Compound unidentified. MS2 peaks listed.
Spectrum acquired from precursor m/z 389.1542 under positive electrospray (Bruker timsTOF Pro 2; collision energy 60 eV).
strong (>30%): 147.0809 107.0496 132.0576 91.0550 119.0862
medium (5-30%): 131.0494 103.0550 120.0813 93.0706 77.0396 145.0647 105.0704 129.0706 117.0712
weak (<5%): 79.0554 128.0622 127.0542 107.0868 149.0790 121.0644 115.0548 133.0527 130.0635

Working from [M+H]+: M = 389.1542 - 1.0073 = 388.1469 Da.
Taking C20H24N2O4S from the 125 candidates at 10 ppm (+3.2 ppm error, RDBE 10).
Product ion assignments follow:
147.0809 C10H11O+, loss of C10H14N2O3S
132.0576 C9H8O+, loss of C11H17N2O3S
131.0494 C9H7O+, loss of C11H18N2O3S
120.0813 C8H10N+, loss of C12H15NO4S
119.0862 C9H11+, loss of C11H14N2O4S
107.0496 C7H7O+, loss of C13H18N2O3S
103.0550 C8H7+, loss of C12H18N2O4S
93.0706 C7H9+, loss of C13H16N2O4S
91.0550 C7H7+, loss of C13H18N2O4S; benzyl/tropylium
The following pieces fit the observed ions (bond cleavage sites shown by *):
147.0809 *C1CCCc2c(O)cccc21
132.0576 *C(=O)c1cc(*)c(C)c(C)c1
131.0494 *C(=O)c1cc(*)c(C)c(C)c1
107.0496 *Cc1c(*)cccc1O
Structure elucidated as CNS(=O)(=O)c1cc(C(=O)NC2CCCc3c(O)cccc32)cc(C)c1C; its formula is C20H24N2O4S.
